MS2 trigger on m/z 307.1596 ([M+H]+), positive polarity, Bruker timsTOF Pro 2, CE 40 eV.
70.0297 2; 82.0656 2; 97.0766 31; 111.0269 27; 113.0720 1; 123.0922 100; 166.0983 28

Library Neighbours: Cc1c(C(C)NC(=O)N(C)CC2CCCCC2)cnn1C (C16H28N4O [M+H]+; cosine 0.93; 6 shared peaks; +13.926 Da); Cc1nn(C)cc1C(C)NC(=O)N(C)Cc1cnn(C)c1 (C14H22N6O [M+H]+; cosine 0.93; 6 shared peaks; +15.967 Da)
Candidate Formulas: C10H17F3N8 (-1.6 ppm), C15H22N4OS (+2.9 ppm), C12H20F2N4O3 (+6.5 ppm), C17H20F2N2O (-6.7 ppm), C14H26O5S (+7.3 ppm); 26 CHNOPSFCl formulas within 10 ppm
Formula: C15H22N4OS
Rdbe: 7
Groups: urea, thiophene, pyrazole
Smiles: s1c(C)ccc1CN(C)C(=O)NC(C)c1cnn(C)c1C
